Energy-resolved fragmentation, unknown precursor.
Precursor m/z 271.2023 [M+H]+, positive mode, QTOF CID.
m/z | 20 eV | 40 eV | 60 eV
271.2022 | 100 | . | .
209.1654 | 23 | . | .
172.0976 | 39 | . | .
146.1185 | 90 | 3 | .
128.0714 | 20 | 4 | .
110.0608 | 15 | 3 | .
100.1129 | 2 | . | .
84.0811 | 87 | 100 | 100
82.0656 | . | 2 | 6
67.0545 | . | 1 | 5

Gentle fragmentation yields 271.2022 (C14H27N2O3+) as the main ion, while stronger fragmentation makes 84.0811 (C5H10N+) the main ion.
- Product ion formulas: 209.1654 C12H21N2O+, 172.0976 C8H14NO3+, 146.1185 C7H16NO2+, 128.0714 C6H10NO2+, 110.0608 C6H8NO+, 84.0811 C5H10N+
- Neutral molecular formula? C14H26N2O3
- Please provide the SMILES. C1CCN(C(=O)NCC2(C)CCC2)CC1OCCO
